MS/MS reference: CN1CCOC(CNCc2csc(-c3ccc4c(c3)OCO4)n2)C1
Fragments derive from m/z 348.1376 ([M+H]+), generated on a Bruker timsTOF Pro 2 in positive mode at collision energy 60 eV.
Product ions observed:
# S, 30-100%
148.0397
# M, 5-30%
70.9956; 133.0110; 188.0178 [C10H6NOS+]; 218.0275 [C11H8NO2S+]
# W, 0-5%
100.0761 [C5H10NO+]; 118.0293; 121.0287 [C7H5O2+]; 160.0223 [C9H6NS+]; 161.0059; 174.0553
